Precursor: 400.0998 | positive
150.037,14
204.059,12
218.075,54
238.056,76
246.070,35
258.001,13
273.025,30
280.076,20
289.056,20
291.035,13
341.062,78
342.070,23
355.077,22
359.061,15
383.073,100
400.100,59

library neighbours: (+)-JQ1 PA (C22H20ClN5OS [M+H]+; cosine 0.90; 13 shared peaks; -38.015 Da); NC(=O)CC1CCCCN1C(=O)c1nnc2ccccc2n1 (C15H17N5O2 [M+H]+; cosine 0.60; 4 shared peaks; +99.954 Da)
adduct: [M+H]+
candidate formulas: C19H18ClN5OS (+1.2 ppm), C25H10FN5 (+1.3 ppm), C13H19F6NO4S (-3.4 ppm); 90 CHNOPSFCl formulas within 5 ppm
formula: C19H18ClN5OS
fragments: 383.073 C19H16ClN4OS+; 341.062 C17H14ClN4S+; 218.075 C11H12N3S+
class: Thienodiazepines
smiles: NC(=O)CC1N=C(c2ccc(Cl)cc2)c2c(sc(C)c2C)-n2c(C)nnc21
instrument: Orbitrap ID-X, MSn scans merged into one pseudo-MS2
collision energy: stepped or merged NCE 20/30/40/60
